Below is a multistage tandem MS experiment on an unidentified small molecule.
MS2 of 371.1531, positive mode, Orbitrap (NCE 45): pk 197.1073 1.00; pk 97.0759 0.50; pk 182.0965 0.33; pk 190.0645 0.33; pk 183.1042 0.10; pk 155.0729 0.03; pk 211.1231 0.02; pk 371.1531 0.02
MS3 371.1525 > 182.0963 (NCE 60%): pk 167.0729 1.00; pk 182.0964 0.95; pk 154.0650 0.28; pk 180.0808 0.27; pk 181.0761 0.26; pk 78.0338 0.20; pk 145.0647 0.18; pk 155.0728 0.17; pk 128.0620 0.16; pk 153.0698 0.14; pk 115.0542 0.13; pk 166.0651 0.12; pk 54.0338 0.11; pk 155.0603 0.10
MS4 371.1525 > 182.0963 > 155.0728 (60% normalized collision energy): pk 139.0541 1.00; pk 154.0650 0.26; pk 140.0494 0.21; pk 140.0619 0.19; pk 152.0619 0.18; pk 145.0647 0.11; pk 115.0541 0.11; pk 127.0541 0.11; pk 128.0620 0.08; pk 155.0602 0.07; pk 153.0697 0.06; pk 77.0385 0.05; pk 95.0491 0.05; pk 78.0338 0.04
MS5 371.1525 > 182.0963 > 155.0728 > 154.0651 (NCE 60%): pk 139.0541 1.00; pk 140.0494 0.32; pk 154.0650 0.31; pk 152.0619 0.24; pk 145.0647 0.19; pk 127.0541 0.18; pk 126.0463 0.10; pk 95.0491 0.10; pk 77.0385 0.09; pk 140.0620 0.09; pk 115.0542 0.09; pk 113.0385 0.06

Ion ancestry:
C19H23N4O2S+ -(C6H11N3O2S)-> C13H12N+ -(C2H3)-> C11H9N+ -(H)-> C11H8N+
adduct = [M+H]+
formula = C19H22N4O2S
smiles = Cc1cnn(C)c1S(=O)(=O)N(C)C(C)c1cccc(-c2ccncc2)c1
